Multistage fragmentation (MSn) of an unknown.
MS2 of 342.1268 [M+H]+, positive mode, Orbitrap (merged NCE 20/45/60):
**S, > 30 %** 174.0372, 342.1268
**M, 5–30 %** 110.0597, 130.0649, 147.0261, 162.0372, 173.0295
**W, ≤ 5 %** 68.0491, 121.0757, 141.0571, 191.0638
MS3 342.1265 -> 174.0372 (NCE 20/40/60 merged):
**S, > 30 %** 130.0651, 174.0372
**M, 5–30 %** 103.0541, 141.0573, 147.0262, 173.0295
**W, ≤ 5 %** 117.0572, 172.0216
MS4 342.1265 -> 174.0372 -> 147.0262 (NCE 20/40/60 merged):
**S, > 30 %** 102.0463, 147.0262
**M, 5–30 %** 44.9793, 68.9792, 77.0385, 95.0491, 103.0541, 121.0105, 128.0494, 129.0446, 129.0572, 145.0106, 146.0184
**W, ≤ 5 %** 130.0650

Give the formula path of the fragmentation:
C18H20N3O2S+ -(C8H12N2O2)-> C10H8NS+ -(CHN)-> C9H7S+
1. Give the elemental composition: C18H19N3O2S
2. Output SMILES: Cc1noc(C)c1CCC(=O)NCc1cccnc1-c1cccs1
